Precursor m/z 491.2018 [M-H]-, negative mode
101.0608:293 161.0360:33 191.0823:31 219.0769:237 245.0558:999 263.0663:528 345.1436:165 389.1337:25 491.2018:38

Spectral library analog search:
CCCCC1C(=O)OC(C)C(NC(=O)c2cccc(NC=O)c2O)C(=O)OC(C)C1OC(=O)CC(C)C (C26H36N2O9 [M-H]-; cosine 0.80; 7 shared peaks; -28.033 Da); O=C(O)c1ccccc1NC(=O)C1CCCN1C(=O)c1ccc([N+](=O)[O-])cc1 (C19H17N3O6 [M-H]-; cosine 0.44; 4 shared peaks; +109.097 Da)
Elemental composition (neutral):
C24H32N2O9
Substructures:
carboxylic acid, ester, amide, phenol, benzene ring
Proposed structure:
c1(O)c(NC=O)cccc1C(=O)NC(=CC)C(=O)OC(C)C(OC(=O)C(C)CC)C(CC)C(=O)O
Instrument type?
Orbitrap ID-X
Which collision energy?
NCE 20
